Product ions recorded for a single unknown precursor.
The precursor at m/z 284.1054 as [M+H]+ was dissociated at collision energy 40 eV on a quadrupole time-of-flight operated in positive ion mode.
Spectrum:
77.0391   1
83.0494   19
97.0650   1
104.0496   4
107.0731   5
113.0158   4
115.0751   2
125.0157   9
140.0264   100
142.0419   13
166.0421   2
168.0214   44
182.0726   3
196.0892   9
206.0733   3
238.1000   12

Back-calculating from [M+H]+, 284.1054 - 1.0073 yields a neutral mass of 283.0981 Da.
Formula: C14H18ClNO3, +2.1 ppm, RDBE 6 (one of 30 candidates at 10 ppm).
With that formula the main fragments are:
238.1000 C13H17ClNO+, loss of formic acid (or H2O + CO) (CH2O2)
196.0892 C11H15ClN+, loss of C3H4O3
168.0214 C8H7ClNO+, loss of C6H12O2
142.0419 C7H9ClN+, loss of C7H10O3
140.0264 C7H7ClN+, loss of C7H12O3
125.0157 C7H6Cl+, loss of C7H13NO3; chlorobenzyl
107.0731 C7H9N+, loss of C7H10ClO3
104.0496 C7H6N+, loss of C7H13ClO3
83.0494 C5H7O+, loss of C9H12ClNO2
Observed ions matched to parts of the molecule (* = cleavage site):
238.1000 *CC(C)(C)CC(=O)Nc1ccc(C)c(Cl)c1
168.0214 *C(=O)Nc1ccc(C)c(Cl)c1
142.0419 *Nc1ccc(C)c(Cl)c1
140.0264 *Nc1ccc(C)c(Cl)c1
So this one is 4-[(3-chloro-4-methylphenyl)carbamoyl]-3,3-dimethylbutanoic acid, C14H18ClNO3, with SMILES C(C(=O)O)C(C)(C)CC(=O)Nc1ccc(C)c(Cl)c1.
